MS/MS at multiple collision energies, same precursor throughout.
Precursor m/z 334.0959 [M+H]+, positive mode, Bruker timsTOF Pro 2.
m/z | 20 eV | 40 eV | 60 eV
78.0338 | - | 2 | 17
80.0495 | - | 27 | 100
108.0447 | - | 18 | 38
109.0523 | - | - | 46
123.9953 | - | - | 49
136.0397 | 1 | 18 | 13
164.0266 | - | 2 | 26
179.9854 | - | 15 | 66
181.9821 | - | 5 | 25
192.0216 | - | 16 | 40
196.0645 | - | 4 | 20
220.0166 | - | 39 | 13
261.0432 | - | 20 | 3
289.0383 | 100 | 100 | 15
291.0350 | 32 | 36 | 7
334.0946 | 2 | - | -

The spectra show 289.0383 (C14H10ClN2O3+) as the strongest signal at low energy, with 80.0495 (C5H6N+) taking its place at high energy.
{"fragments": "289.0383 C14H10ClN2O3+, 261.0432 C13H10ClN2O2+, 179.9854 C8H3ClNO2+, 164.0266 C9H7ClN+, 136.0397 C7H6NO2+, 123.9953 C6H3ClN+, 108.0447 C6H6NO+, 80.0495 C5H6N+", "formula": "C16H16ClN3O3", "smiles": "CCNC(=O)c1cc(Cl)ccc1NC(=O)c1ccn(C)c(=O)c1"}
